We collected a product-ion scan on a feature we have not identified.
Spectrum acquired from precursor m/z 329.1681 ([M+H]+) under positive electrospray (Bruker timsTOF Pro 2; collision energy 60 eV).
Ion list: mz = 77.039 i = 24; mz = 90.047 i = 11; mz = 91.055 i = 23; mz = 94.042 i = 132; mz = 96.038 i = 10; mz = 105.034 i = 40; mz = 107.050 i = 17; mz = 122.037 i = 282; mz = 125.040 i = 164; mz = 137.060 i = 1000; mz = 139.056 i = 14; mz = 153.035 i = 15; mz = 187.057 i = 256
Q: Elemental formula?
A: C16H22F2N2O3
Q: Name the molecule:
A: 1-{[3-(difluoromethoxy)-4-methoxyphenyl]methyl}-N-methylpiperidine-3-carboxamide
Q: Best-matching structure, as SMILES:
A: CNC(=O)C1CCCN(Cc2ccc(OC)c(OC(F)F)c2)C1
